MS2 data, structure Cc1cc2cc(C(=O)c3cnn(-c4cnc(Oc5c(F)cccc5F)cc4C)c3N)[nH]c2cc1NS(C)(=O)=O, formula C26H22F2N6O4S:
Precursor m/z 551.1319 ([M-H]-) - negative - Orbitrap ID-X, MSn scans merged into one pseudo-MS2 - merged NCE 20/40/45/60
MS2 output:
[63.962, 14] O2S-, [65.014, 6] C3HN2-, [65.998, 7], [78.986, 19] CH3O2S-, [145.077, 13] C9H9N2-, [182.072, 10], [210.067, 7], [211.075, 19], [223.054, 100], [236.070, 10], [290.059, 13], [551.130, 37] C26H21F2N6O4S-
